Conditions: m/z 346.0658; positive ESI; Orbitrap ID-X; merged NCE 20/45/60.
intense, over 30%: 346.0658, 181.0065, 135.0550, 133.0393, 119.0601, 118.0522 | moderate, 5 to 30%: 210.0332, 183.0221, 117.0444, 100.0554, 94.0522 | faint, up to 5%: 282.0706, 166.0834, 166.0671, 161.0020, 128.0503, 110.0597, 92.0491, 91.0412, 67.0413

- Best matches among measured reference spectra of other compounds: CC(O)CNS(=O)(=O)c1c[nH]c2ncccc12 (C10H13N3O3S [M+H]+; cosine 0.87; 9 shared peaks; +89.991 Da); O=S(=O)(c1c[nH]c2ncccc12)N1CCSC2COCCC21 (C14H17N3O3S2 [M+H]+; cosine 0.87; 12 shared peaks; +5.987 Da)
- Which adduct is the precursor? [M+H]+
- Determine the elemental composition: C13H13F2N3O4S
- Elemental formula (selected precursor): C13H14F2N3O4S+
- Fragment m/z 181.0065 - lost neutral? C6H9F2NO2
- What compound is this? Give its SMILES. O=C(O)C1CN(S(=O)(=O)c2c[nH]c3ncccc23)CCC1(F)F
